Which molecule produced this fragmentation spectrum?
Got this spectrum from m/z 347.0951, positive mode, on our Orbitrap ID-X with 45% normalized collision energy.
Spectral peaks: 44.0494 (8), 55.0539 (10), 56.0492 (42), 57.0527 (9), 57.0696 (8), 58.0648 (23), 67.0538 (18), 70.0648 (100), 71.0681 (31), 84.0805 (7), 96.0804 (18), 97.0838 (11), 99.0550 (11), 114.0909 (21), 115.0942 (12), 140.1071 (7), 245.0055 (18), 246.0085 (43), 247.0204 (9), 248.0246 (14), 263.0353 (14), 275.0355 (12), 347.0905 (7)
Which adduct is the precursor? [M+H-H2O]+. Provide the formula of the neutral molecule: C21H17ClN2O2. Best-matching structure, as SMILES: O=C(c1ccc(=O)n(Cc2ccccc2Cl)c1)N1CCc2ccccc21.
